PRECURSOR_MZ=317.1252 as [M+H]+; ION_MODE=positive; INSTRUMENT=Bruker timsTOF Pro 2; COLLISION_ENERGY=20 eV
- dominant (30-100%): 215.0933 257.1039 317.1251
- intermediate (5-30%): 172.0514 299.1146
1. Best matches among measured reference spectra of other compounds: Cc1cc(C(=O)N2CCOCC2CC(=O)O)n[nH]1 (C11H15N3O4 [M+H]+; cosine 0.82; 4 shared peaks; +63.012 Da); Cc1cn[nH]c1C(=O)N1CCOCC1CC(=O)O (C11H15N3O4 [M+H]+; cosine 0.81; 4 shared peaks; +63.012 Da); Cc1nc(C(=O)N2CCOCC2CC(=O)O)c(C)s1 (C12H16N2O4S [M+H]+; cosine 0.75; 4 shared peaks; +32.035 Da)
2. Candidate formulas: C8H22ClN6O3P (-0.1 ppm), C15H16N4O4 (+2.4 ppm), C13H18F2N4OS (+3.1 ppm), C11H22ClFN2O5 (-7.0 ppm), C12H22F2O5S (+7.3 ppm); 51 CHNOPSFCl formulas within 10 ppm
3. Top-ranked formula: C15H16N4O4
4. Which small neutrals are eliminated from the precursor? H2O (water) to 299.1146; C2H4O2 (acetic acid) to 257.1039
5. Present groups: carboxylic acid, amide, benzene ring, morpholine
6. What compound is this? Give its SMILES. O=C(O)CC1COCCN1C(=O)c1ncn(-c2ccccc2)n1
